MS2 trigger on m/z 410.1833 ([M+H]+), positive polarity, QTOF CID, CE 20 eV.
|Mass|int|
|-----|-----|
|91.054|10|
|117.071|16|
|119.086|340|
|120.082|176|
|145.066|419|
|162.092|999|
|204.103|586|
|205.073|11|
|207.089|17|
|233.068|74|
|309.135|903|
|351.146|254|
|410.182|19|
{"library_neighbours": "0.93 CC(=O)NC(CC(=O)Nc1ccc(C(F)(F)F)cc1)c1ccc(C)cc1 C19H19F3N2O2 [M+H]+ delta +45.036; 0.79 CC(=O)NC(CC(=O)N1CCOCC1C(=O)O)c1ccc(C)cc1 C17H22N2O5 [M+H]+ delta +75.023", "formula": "C21H23N5O4", "precursor_ion": "C21H24N5O4+", "fragments": "351.146 C19H19N4O3+, 309.135 C17H17N4O2+, 233.068 C10H9N4O3+, 204.103 C12H14NO2+, 162.092 C10H12NO+, 145.066 C10H9O+, 120.082 C8H10N+, 119.086 C9H11+", "groups": "amide, benzene ring, pyridine, pyrimidine", "smiles": "CC(=O)NC(CC(=O)Nc1cnc2c(c1)c(=O)n(C)c(=O)n2C)c1ccc(C)cc1"}
